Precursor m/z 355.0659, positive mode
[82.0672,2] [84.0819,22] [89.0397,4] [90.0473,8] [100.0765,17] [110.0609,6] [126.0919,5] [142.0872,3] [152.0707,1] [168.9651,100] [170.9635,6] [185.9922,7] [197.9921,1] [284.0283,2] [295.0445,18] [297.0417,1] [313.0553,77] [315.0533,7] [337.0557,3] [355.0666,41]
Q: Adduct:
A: [M+H]+
Q: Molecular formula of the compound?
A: C15H19BrN2O3
Q: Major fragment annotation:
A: 313.0553 C13H18BrN2O2+; 295.0445 C13H16BrN2O+; 168.9651 C7H6Br+; 100.0765 C5H10NO+; 84.0819 C5H10N+
Q: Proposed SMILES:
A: CC(=O)N1CCCC(O)(C(=O)NCc2ccccc2Br)C1
Q: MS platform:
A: Bruker timsTOF Pro 2
Q: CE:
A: 20/40/60 eV combined
Q: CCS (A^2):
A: 238.4
